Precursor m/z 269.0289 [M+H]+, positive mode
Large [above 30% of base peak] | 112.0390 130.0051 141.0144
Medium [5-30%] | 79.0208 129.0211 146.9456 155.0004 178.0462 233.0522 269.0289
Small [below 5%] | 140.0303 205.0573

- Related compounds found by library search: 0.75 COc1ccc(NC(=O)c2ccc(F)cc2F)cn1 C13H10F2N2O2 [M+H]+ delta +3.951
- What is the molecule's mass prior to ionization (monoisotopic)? 268.0215
- What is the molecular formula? C12H7ClF2N2O
- Degrees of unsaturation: 9
- Detected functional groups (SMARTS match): amide, benzene ring, pyridine, aryl fluoride, aryl chloride
- Top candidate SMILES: O=C(Nc1ccc(Cl)nc1)c1ccc(F)c(F)c1
- MS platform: Orbitrap ID-X
- CE: NCE 45
